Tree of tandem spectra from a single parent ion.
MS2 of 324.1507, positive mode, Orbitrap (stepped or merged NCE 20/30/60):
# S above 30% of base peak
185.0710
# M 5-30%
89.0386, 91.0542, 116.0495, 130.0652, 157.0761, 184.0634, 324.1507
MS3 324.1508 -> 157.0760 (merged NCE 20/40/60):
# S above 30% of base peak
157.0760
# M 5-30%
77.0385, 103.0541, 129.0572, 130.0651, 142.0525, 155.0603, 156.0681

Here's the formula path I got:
C19H19FN3O+ -(C9H10FNO)-> C10H9N2+
- Ionized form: [M+H]+
- Elemental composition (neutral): C19H18FN3O
- What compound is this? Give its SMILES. Fc1ccccc1CCNCc1cccc(Oc2ncccn2)c1
